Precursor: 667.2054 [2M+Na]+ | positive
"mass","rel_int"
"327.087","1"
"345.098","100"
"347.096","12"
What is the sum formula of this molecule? C16H19ClN2O3. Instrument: Bruker timsTOF Pro 2. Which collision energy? 20/40/60 eV combined. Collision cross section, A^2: 244.1.
